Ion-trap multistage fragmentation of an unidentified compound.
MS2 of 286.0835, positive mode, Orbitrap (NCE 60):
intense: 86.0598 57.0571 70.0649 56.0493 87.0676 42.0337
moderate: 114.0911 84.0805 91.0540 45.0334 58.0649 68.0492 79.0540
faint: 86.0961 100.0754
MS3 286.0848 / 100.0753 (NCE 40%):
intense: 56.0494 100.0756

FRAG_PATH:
C13H17ClNO4+, minus C8H7ClO3 gives C5H10NO+
What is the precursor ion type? [M+H]+
Which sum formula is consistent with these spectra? C13H16ClNO4
What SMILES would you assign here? c1cc(OCCN2CCOCC2)c(Cl)cc1C(=O)O
